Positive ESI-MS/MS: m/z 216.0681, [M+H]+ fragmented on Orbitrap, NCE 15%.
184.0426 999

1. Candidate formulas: C10H6FN5 (+0.5 ppm), C6H11F2NO5 (+1.4 ppm), C9H13NO3S (-3.7 ppm); 5 CHNOPSFCl formulas within 5 ppm
2. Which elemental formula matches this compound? C9H13NO3S
3. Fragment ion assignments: 184.0426 C8H10NO2S+
4. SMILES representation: O(C)C(C)(C)c1nc(C)c(C(=O)O)s1
